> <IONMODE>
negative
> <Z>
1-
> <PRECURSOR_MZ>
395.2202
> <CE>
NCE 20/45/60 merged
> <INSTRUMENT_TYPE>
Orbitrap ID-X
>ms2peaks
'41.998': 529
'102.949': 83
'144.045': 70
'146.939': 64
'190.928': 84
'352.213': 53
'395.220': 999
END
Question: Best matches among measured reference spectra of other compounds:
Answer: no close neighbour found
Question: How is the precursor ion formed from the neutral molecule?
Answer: [M-H]-
Question: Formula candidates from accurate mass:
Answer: C21H28N6O2 (+0.3 ppm), C13H30ClFN10O (-0.5 ppm), C13H32N8O4S (+1.9 ppm), C26H33FS (-3.1 ppm), C19H33N4O3P (-3.9 ppm); 29 CHNOPSFCl formulas within 5 ppm
Question: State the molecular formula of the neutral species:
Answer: C21H28N6O2
Question: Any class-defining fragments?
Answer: 41.998 = cyanate
Question: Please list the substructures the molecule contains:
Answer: amide; pyridine; piperidine; pyrazole
Question: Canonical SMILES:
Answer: n1[nH]c(C2CCCN(C(=O)c3ccc(N4CCCCCC4)nc3)C2)cc1C(N)=O
